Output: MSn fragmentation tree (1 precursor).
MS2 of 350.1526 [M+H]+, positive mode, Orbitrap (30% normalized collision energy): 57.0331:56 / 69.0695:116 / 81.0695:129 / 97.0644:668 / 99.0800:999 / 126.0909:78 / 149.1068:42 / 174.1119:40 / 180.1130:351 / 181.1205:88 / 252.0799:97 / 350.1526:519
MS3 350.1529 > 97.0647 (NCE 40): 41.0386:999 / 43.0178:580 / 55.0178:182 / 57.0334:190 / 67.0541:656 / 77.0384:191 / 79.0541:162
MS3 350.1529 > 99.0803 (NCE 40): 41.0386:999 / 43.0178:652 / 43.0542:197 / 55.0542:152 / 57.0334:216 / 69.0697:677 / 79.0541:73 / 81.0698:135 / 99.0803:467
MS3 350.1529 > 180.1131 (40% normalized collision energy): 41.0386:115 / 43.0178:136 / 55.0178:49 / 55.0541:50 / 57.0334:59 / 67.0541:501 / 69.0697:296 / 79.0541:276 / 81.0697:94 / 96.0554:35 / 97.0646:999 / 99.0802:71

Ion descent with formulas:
C17H24N3O3S+ -(C11H15N3O2S)-> C6H9O+
C17H24N3O3S+ -(C11H13N3O2S)-> C6H11O+
C17H24N3O3S+ -(C8H10O2S)-> C9H14N3O+
Q: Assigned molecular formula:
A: C17H23N3O3S
Q: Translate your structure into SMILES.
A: Cc1ccc(C)c(S(=O)(=O)Nc2cnn(CC3CCOCC3)c2)c1
